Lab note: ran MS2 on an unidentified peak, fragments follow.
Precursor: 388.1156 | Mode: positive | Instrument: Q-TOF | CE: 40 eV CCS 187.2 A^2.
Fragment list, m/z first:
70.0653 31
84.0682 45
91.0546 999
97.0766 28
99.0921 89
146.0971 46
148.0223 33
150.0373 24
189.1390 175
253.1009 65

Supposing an [M+H]+ ion, M works out to 388.1156 - 1.0073 = 387.1083 Da.
Elemental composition C19H21N3O2S2 (+2.1 ppm, RDBE 11), picked from 138 formulas within 10 ppm.
Diagnostic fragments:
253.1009 C12H17N2O2S+, loss of C7H5NS
148.0223 C8H6NS+, loss of C11H16N2O2S
99.0921 C5H11N2+, loss of C14H11NO2S2
91.0546 C7H7+, loss of C12H15N3O2S2; benzyl/tropylium
84.0682 C4H8N2+, loss of C15H14NO2S2
Fragment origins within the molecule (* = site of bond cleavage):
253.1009 *CN1CCN(S(=O)(=O)Cc2ccccc2)CC1
148.0223 *Cc1nc2ccccc2s1
99.0921 *CN1CCN(*)CC1
91.0546 *Cc1ccccc1
Identified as 2-[(4-phenylmethanesulfonylpiperazin-1-yl)methyl]-1,3-benzothiazole (C19H21N3O2S2); SMILES: O=S(=O)(Cc1ccccc1)N1CCN(Cc2nc3ccccc3s2)CC1
